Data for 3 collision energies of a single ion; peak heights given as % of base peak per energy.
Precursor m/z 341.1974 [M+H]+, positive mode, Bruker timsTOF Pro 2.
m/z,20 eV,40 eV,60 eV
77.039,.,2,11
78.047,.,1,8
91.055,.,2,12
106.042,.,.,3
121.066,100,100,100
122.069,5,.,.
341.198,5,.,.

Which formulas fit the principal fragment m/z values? 121.066 C8H9O+, 91.055 C7H7+, 77.039 C6H5+. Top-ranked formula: C19H24N4O2. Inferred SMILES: COc1ccc(CN2CCCN(C(=O)c3cnc(C)cn3)CC2)cc1. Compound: 1-[(4-methoxyphenyl)methyl]-4-(5-methylpyrazine-2-carbonyl)-1,4-diazepane.
